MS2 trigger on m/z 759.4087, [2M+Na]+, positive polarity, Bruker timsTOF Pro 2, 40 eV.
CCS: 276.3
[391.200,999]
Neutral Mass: 368.2100
Formula: C22H28N2O3
